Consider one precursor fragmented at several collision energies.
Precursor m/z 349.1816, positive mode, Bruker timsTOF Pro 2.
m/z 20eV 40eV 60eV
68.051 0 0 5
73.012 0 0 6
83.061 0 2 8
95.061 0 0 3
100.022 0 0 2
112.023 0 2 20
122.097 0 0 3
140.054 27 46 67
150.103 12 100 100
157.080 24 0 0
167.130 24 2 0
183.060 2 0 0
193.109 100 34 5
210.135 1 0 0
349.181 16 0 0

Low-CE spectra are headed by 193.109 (C9H13N4O+); high-CE spectra are headed by 150.103 (C8H12N3+).
- What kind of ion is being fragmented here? [M+H]+
- Give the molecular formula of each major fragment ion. 193.109 C9H13N4O+, 167.130 C8H15N4+, 157.080 C7H13N2S+, 150.103 C8H12N3+, 140.054 C7H10NS+, 112.023 C5H6NS+
- Give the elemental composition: C16H24N6OS
- Structure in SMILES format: CCc1nc2n(n1)CCCC2NC(=O)NC(CC)c1ncc(C)s1
- Name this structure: 3-{2-ethyl-5H,6H,7H,8H-[1,2,4]triazolo[1,5-a]pyridin-8-yl}-1-[1-(5-methyl-1,3-thiazol-2-yl)propyl]urea
